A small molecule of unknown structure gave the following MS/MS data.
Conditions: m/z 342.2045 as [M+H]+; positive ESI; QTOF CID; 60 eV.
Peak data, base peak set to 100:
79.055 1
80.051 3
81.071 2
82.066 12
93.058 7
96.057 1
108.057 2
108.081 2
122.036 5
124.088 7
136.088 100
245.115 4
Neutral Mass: 341.1964
Precursor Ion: C17H24N7O+
Formula: C17H23N7O
Smiles: CC1=CCCN(C(=O)Nc2cnn(Cc3nnc4n3CCCC4)c2)C1
